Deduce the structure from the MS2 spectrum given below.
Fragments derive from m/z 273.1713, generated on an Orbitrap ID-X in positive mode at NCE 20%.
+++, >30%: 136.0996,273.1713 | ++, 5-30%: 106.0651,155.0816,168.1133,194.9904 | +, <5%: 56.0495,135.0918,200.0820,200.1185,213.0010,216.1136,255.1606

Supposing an [M+H]+ ion, M works out to 273.1713 - 1.0073 = 272.1640 Da.
Filtering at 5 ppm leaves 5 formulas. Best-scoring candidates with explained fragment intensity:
C7H22ClFN8 +0.1 ppm, 50%
C15H20N4O +1.1 ppm, 71%
C15H28S2 +2.9 ppm, 0%
C12H21FN4O2 -3.1 ppm, 71%
C13H25N2O2P -4.9 ppm, 63%
Rather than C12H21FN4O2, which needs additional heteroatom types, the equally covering C15H20N4O is selected (+1.1 ppm, RDBE 8).
Main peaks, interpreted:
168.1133 C8H14N3O+, loss of C7H7N
136.0996 C8H12N2+, loss of C7H9N2O
135.0918 C8H11N2+, loss of C7H10N2O
106.0651 C7H8N+, loss of C8H13N3O
The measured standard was N-methyl-1-(propan-2-yl)-N-[1-(pyridin-4-yl)ethyl]-1H-pyrazole-3-carboxamide (C15H20N4O), SMILES CC(C)n1ccc(C(=O)N(C)C(C)c2ccncc2)n1.
